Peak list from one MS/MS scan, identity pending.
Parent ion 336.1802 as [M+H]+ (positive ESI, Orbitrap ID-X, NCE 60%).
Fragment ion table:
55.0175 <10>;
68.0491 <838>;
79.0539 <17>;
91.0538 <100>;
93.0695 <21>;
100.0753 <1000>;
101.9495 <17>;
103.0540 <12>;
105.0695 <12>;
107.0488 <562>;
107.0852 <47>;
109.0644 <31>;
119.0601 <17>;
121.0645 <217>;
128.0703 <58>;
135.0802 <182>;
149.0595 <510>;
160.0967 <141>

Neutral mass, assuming [M+H]+: 336.1802 - 1.0073 = 335.1729 Da.
Considering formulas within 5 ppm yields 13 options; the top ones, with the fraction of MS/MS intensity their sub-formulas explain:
C18H25NO5 -1.0 ppm, 99%
C12H26N5O4P +2.0 ppm, 85%
C11H25N7O3S -3.1 ppm, 85%
Top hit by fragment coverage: C18H25NO5 [-1.0 ppm, RDBE 7]
Main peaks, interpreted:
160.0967 C7H14NO3+, loss of C11H12O2
149.0595 C9H9O2+, loss of C9H17NO3
135.0802 C9H11O+, loss of C9H15NO4
121.0645 C8H9O+, loss of C10H17NO4
107.0488 C7H7O+, loss of C11H19NO4
100.0753 C5H10NO+, loss of C13H16O4
68.0491 C4H6N+, loss of C14H20O5
The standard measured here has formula C18H25NO5 and structure COC1CC(C(=O)OC)N(C(=O)CCc2ccccc2OCC)C1.
